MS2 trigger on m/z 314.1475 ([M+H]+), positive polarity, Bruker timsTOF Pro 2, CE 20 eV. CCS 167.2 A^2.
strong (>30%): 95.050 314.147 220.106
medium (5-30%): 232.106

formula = C15H18F3N3O
fragments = 232.106 C10H13F3N3+; 220.106 C9H13F3N3+; 95.050 C6H7O+
smiles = Cc1ccc(CNCC2CCc3nc(C(F)(F)F)cn3C2)o1
